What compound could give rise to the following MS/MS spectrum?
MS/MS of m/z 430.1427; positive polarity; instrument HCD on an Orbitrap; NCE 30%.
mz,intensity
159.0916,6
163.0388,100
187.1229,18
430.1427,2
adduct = [M+H]+
neutral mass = 429.1358
precursor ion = C21H24N3O5S+
fragments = 187.1229 C12H15N2+; 163.0388 C9H7O3+; 159.0916 C10H11N2+
formula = C21H23N3O5S
rdbe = 12
groups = amide, aniline nitrogen, sulfonamide, benzene ring, piperidine
smiles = CN1c2ccccc2N(C2CCN(C(=O)c3cccc4c3OCCO4)CC2)S1(=O)=O
